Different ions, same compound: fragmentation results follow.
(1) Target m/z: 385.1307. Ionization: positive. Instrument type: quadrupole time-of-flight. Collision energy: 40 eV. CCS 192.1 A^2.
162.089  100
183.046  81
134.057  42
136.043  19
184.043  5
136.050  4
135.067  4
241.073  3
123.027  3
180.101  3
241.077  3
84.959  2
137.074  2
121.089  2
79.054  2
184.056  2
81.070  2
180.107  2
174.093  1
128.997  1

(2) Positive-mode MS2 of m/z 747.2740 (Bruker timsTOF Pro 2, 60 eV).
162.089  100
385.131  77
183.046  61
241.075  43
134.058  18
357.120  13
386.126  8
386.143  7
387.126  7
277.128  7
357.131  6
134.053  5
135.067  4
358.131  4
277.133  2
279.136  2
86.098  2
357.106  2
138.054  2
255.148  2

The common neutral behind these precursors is 362.1415 from 385.1307 as [M+Na]+, 362.1424 from 747.2740 as [2M+Na]+.
Q: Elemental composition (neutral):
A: C17H22N4O3S
Q: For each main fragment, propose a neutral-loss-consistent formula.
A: from the [2M+Na]+ precursor, 241.075 C9H13N4O2S+, 183.046 C7H12NaO2S+, 162.089 C8H13NNaO+, 135.067 C6H7N4+, 134.058 C6H9NNaO+
Q: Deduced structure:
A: CS(=O)(=O)C1CCCCC1NC(=O)Cn1cc(-c2ccccc2)nn1
